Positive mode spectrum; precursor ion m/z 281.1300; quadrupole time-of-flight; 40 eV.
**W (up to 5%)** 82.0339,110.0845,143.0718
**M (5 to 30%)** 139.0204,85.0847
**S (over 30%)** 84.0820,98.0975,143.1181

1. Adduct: [M+H]+
2. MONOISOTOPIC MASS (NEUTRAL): 280.1223
3. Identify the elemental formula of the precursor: C14H18FN2O3+
4. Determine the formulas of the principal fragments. 143.1181 C7H15N2O+, 98.0975 C6H12N+, 84.0820 C5H10N+
5. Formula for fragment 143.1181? C7H15N2O+
6. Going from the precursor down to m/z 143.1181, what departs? C7H3FO2
7. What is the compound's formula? C14H17FN2O3
8. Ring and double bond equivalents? 7
9. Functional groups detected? amide, lactam, phenol, benzene ring, aryl fluoride
10. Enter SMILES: CN(C(=O)c1c(O)cccc1F)C1CCCCNC1=O
